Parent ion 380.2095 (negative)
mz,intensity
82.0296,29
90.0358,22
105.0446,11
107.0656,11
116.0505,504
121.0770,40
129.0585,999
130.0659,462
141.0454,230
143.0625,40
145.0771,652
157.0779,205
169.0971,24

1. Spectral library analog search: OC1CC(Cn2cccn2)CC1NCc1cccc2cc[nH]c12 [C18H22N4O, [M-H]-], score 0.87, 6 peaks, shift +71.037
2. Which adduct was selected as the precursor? [M-H]-
3. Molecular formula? C21H27N5O2
4. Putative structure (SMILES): COCCN1C(=O)CC(CNCc2cccc3cc[nH]c23)C1c1cnn(C)c1
5. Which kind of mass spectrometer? Bruker timsTOF Pro 2
6. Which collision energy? 60 eV
7. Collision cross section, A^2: 188.4
